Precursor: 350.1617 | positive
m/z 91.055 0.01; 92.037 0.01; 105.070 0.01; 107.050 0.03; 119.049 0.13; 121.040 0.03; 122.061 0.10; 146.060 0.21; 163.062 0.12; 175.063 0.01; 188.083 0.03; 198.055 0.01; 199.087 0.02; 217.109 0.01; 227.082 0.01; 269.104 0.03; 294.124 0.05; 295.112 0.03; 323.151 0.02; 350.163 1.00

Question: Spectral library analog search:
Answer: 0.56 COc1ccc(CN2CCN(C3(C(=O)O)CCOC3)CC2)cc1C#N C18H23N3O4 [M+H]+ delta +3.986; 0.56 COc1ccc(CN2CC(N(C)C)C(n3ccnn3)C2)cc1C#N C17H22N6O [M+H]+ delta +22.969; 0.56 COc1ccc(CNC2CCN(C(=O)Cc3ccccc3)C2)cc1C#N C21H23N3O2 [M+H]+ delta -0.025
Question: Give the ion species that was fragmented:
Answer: [M+H]+
Question: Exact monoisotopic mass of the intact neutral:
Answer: 349.1539
Question: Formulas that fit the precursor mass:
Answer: C12H25F2NO8 (-1.1 ppm), C10H21FN9O2P (+1.3 ppm), C19H19N5O2 (+1.6 ppm), C14H19F4N5O (+5.3 ppm); 55 CHNOPSFCl formulas within 10 ppm
Question: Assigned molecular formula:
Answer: C19H19N5O2
Question: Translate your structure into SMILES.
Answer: O=C(NCc1ccccc1OCC1CC1)c1ccnc(-n2cncn2)c1
Question: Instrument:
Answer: Bruker timsTOF Pro 2
Question: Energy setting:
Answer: stepped 20/40/60 eV
Question: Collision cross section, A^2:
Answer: 197.9
